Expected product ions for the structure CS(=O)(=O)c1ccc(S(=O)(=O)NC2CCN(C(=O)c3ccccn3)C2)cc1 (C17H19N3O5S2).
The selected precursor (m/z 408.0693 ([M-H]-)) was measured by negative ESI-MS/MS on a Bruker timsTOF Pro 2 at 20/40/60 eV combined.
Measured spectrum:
# strong [over 30%]
408.0701
# medium [5 to 30%]
155.0092, 170.0285, 344.1084, 281.1182, 316.0775, 265.1230, 171.0118, 237.0909
# weak [up to 5%]
133.0412, 210.0595, 135.0564
Collision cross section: 192.4
